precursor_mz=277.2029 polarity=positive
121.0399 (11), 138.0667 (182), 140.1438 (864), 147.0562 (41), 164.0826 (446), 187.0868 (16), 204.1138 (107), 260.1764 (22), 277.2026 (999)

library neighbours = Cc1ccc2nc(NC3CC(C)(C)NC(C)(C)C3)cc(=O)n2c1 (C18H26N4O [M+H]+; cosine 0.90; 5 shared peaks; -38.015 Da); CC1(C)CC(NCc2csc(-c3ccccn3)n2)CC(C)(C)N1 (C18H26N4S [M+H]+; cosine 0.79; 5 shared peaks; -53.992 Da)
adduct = [M+H]+
candidate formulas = C15H24N4O (+2.2 ppm), C15H32S2 (+3.9 ppm), C8H21FN10 (+7.8 ppm); 8 CHNOPSFCl formulas within 10 ppm
formula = C15H24N4O
fragments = 204.1138 C11H14N3O+; 164.0826 C8H10N3O+; 147.0562 C8H7N2O+; 140.1438 C9H18N+; 138.0667 C6H8N3O+
name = 2-[(2,2,6,6-tetramethylpiperidin-4-yl)amino]pyridine-3-carboxamide
smiles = CC1(C)CC(Nc2ncccc2C(N)=O)CC(C)(C)N1
instrument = Bruker timsTOF Pro 2
collision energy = 20 eV
ccs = 163.5
